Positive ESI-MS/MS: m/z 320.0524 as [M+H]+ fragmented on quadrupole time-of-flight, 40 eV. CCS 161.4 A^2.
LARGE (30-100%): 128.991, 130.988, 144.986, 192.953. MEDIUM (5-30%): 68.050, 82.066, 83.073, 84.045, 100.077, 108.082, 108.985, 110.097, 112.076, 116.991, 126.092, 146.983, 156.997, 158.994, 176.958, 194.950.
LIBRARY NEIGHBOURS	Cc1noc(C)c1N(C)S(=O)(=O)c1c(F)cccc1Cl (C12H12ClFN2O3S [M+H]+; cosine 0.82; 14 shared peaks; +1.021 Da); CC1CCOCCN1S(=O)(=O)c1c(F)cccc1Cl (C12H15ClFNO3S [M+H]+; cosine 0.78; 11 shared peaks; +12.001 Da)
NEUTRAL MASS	319.0445
CANDIDATE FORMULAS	C13H15ClFNO3S (+1.9 ppm), C14H8ClF2N5 (+4.7 ppm), C13H12ClF2NO4 (+8.9 ppm); 76 CHNOPSFCl formulas within 10 ppm
FORMULA	C13H15ClFNO3S
FRAGMENTS	192.953 C6H3ClFO2S+; 128.991 C6H3ClF+; 110.097 C7H12N+
RDBE	6
NAME	1-(2-chloro-6-fluorobenzenesulfonyl)-3-(prop-2-en-1-yloxy)pyrrolidine
SMILES	N1(S(=O)(=O)c2c(F)cccc2Cl)CCC(OCC=C)C1
